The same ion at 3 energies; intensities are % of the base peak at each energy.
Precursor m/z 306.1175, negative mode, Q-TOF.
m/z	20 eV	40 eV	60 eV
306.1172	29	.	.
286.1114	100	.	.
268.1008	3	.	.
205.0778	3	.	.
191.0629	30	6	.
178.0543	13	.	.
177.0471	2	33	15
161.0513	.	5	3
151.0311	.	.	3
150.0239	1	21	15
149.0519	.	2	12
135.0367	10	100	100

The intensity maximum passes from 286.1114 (C14H13FN5O-) at low energy to 135.0367 (C7H4FN2-) at high energy.
{"adduct": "[M-H]-", "fragments": "286.1114 C14H13FN5O-; 191.0629 C10H8FN2O-; 177.0471 C9H6FN2O-; 149.0519 C8H6FN2-; 135.0367 C7H4FN2-", "formula": "C14H15F2N5O", "smiles": "O=C1CCN(Cc2ncnn2CCF)c2ccc(F)cc2N1"}
